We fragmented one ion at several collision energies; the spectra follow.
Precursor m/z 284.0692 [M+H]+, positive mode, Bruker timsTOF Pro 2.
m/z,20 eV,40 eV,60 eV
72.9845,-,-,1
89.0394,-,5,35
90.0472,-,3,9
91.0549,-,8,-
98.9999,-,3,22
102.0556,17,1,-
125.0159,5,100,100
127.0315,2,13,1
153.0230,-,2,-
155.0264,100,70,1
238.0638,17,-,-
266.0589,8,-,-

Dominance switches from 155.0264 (C8H8ClO+) to 125.0159 (C7H6Cl+) across the collision energy range.
1. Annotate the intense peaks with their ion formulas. 238.0638 C12H13ClNO2+, 155.0264 C8H8ClO+, 127.0315 C7H8Cl+, 125.0159 C7H6Cl+, 102.0556 C4H8NO2+, 98.9999 C5H4Cl+, 89.0394 C7H5+
2. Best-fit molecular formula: C13H14ClNO4
3. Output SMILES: COc1ccc(Cl)cc1CC(=O)NC1(C(=O)O)CC1
